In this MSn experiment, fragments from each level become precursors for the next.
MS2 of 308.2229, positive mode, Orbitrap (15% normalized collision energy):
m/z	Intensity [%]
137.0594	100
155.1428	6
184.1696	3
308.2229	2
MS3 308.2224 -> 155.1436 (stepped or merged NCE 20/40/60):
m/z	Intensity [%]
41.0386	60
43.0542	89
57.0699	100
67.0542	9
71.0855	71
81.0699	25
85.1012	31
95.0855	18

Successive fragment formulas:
C18H30NO3+ -(C8H11NO2)-> C10H19O+
Ion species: [M+H]+. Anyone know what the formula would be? C18H29NO3. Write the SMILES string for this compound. CCCCCCCCCC(=O)NCc1ccc(O)c(OC)c1. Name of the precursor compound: n-vanillyldecanamide. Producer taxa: Capsicum annuum.
